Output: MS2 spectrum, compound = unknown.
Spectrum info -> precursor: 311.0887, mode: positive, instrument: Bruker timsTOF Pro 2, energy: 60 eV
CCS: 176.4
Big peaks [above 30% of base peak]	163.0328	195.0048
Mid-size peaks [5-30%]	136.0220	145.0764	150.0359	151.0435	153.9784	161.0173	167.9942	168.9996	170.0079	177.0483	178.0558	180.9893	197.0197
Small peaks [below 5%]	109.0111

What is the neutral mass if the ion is [M+H]+? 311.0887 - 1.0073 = 310.0814 Da.
How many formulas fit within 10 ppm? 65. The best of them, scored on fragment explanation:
C14H18N2O2S2 +1.5 ppm, 76%
C13H20ClFO3S +2.7 ppm, 60%
C9H13F3N6OS -3.0 ppm, 67%
The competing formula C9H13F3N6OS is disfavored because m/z 195.0048, explained by C14H18N2O2S2 as C8H7N2S2+, is not a subformula ion of it.
The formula C14H18N2O2S2 best accounts for the observed fragments, at +1.5 ppm and RDBE 7.
Key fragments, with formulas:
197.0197 C8H9N2S2+, loss of C6H10O2
195.0048 C8H7N2S2+, loss of C6H12O2
180.9893 C7H5N2S2+, loss of C7H14O2
163.0328 C8H7N2S+, loss of C6H12O2S
161.0173 C8H5N2S+, loss of C6H14O2S
What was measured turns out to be Cc1sc2ncnc(SCC(=O)OC(C)(C)C)c2c1C, i.e. C14H18N2O2S2.
